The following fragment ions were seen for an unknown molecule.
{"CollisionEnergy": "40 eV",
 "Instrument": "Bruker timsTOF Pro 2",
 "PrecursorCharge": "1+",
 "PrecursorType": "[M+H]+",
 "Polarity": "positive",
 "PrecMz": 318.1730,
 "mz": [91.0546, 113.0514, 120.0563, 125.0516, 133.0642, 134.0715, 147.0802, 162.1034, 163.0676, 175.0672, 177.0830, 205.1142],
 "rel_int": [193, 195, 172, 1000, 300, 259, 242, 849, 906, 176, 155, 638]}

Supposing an [M+H]+ ion, M works out to 318.1730 - 1.0073 = 317.1657 Da.
24 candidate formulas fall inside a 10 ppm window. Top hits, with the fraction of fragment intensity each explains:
C16H20FN5O +1.7 ppm, 100%
C14H25FN3O2P -3.5 ppm, 81%
C11H23N7O2S +7.3 ppm, 96%
Peak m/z 113.0514 is consistent with C5H6FN2+, a subformula of C16H20FN5O but not of C11H23N7O2S.
In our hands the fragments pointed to C16H20FN5O: +1.7 ppm, RDBE 9.
Subformula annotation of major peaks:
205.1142 C12H14FN2+, loss of C4H7N3O
175.0672 C10H8FN2+, loss of C6H13N3O
163.0676 C9H8FN2+, loss of C7H13N3O
134.0715 C7H8N3+, loss of C9H13FN2O
125.0516 C6H6FN2+, loss of C10H15N3O
113.0514 C5H6FN2+, loss of C11H15N3O
91.0546 C7H7+, loss of C9H14FN5O
The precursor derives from 2-[(3R,4R)-3-cyclopropyl-4-[3-(methoxymethyl)-1H-1,2,4-triazol-5-yl]pyrrolidin-1-yl]-3-fluoropyridine (C16H20FN5O), SMILES C1C(c2nc(COC)n[nH]2)C(C2CC2)CN1c1ncccc1F.
